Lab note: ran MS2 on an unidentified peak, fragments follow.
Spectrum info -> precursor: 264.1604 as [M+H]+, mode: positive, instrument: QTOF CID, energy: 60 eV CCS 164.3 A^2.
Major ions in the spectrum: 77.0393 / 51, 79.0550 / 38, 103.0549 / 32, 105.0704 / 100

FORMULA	C15H21NO3
SMILES	CCOC(=O)CN(CC)C(=O)Cc1ccc(C)cc1
